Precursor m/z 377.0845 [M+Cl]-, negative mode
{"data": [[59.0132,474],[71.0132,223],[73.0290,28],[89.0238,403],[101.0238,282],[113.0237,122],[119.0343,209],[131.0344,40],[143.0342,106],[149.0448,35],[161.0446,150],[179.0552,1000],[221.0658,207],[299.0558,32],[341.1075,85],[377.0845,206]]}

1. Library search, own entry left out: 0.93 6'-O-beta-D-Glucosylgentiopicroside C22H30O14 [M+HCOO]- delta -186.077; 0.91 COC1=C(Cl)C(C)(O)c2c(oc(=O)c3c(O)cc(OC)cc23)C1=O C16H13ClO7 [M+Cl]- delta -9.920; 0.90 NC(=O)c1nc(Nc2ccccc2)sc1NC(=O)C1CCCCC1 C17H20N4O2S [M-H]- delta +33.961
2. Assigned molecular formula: C12H22O11
3. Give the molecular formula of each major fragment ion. 179.0552 C6H11O6-; 101.0238 C4H5O3-; 89.0238 C3H5O3-; 71.0132 C3H3O2-; 59.0132 C2H3O2-
4. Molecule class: Organooxygen compounds
5. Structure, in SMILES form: OCC1OC(OCC2OC(O)(CO)C(O)C2O)C(O)C(O)C1O
6. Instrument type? Orbitrap ID-X
7. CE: merged NCE 20/30/60
